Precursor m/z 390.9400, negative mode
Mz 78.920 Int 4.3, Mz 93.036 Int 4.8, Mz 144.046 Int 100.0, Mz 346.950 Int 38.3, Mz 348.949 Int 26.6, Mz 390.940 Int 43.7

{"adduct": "[M-H]-", "neutral_mass": "391.9466", "formula": "C15H9BrN2O4S", "precursor_ion": "C15H8BrN2O4S-", "fragments": "346.950 C14H8BrN2O2S-; 93.036 C6H5O-; 78.920 Br-", "rdbe": "12", "smiles": "O=C(O)c1cc(C=Cc2nc3sc(Br)cc3c(=O)[nH]2)ccc1O", "instrument": "Bruker timsTOF Pro 2", "collision_energy": "stepped 20/40/60 eV", "ccs": "181.1"}
